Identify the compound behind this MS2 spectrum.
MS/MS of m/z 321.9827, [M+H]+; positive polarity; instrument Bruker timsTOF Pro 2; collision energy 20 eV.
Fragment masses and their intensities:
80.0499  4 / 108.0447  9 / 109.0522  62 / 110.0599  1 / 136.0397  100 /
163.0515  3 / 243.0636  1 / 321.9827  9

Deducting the [M+H]+ adduct from the precursor gives 321.9827 - 1.0073 = 320.9754 Da.
Allowing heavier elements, C12H8BrN3O3 fits at +1.6 ppm (RDBE 10).
Assign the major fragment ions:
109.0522 C6H7NO+, loss of C6H2BrN2O2
108.0447 C6H6NO+, loss of C6H3BrN2O2
80.0499 C5H6N+, loss of C7H3BrN2O3
Identified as Cn1ccc(-c2nc(-c3ccc(Br)o3)no2)cc1=O (molecular formula C12H8BrN3O3).
